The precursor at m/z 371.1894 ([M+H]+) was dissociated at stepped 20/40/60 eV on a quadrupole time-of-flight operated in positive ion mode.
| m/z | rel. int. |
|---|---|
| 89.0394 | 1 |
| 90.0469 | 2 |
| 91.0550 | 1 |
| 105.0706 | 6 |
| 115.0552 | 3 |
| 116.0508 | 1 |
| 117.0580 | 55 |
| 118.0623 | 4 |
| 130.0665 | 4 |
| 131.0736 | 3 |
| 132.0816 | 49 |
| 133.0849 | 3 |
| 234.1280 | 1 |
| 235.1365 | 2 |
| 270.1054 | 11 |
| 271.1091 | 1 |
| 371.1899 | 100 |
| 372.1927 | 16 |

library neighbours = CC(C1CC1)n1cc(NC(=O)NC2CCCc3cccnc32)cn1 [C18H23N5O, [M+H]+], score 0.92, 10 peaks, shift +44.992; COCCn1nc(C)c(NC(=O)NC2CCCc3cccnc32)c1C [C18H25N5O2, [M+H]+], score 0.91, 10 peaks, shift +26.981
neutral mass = 370.1812
formula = C22H27ClN2O
smiles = OC1CCN(Cc2cccc(NC3CC(c4ccccc4Cl)C3)c2)CC1
